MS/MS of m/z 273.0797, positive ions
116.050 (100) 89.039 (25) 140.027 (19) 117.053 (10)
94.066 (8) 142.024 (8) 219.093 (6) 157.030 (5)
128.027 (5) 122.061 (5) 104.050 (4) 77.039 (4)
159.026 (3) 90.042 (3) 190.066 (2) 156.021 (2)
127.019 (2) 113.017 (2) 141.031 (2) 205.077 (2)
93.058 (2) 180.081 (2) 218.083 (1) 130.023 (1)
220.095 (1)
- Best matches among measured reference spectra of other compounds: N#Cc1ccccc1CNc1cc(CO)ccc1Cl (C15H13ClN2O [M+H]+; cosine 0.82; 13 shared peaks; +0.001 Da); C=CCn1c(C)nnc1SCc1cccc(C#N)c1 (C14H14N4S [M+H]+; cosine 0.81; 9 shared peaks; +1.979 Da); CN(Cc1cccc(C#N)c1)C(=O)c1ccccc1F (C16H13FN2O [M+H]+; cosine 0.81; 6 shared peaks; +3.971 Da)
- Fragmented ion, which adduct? [M+H]+
- Calc. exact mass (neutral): 272.0716
- Elemental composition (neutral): C15H13ClN2O
- Which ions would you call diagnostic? 77.039 = phenyl
- List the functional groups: alcohol; aniline nitrogen; nitrile; benzene ring; aryl chloride
- Any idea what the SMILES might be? N#Cc1cccc(CNc2cc(CO)ccc2Cl)c1
- Which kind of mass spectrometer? Bruker timsTOF Pro 2
- Collision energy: 40 eV
- Collision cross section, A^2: 164.4
